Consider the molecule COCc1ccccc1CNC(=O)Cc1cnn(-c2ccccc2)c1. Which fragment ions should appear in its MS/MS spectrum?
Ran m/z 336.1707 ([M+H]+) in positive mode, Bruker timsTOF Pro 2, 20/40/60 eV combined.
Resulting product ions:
MZ = 304.1448, 259.1236, 245.1074, 157.0766, 130.0654, 128.0498, 120.0812, 118.0652, 117.0578, 105.0704, 104.0498, 103.0545, 93.0702, 91.0546, 77.0386
Intensity = 55, 8, 15, 54, 11, 10, 100, 4, 6, 11, 4, 4, 16, 9, 13
